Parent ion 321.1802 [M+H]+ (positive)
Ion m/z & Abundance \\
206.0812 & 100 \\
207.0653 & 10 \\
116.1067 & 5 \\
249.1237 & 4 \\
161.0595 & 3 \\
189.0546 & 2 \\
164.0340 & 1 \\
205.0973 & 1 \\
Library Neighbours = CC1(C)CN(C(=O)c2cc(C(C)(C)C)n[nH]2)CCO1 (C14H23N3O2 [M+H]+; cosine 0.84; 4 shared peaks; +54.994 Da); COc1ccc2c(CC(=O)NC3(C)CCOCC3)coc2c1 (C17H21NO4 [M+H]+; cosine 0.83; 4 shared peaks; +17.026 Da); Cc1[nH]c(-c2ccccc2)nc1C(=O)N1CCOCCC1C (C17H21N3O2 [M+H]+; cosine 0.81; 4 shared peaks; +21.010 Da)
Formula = C17H24N2O4
Smiles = O=C1NCC(C)(C)Cc2occ(C(=O)N3CCOCCC3C)c21
Instrument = Orbitrap ID-X
Collision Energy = NCE 45
